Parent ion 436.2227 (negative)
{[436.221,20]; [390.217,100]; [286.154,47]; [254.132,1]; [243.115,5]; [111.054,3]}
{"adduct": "[M+HCOO]-", "formula": "C24H29N3O2", "fragments": "390.217 C24H28N3O2-; 286.154 C16H20N3O2-", "smiles": "O=C(NC1CCN(C(=O)CCc2ccccc2)C1)NC1CCC1c1ccccc1", "instrument": "Bruker timsTOF Pro 2", "collision_energy": "20 eV", "ccs": "207.3"}
